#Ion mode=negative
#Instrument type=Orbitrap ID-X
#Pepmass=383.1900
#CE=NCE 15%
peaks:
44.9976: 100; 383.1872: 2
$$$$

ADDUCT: [M+HCOO]-
CANDIDATE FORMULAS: C17H24F2N4O (-0.1 ppm), C17H32F2S2 (+1.3 ppm), C15H29F2N2O2P (-5.0 ppm); 16 CHNOPSFCl formulas within 5 ppm
FORMULA: C17H24F2N4O
SMILES: CN1CCCC1CNC(=O)NC1CCN(c2ccc(F)cc2F)C1
